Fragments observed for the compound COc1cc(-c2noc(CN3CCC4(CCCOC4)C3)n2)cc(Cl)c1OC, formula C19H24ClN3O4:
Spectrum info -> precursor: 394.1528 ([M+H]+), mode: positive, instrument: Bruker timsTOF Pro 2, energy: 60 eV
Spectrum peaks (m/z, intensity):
[154.124,393] "C9H16NO+";[111.081,1000] "C7H11O+";[93.070,138] "C7H9+";[91.055,54] "C7H7+";[83.086,150] "C6H11+";[81.071,21] "C6H9+";[77.039,42] "C6H5+"
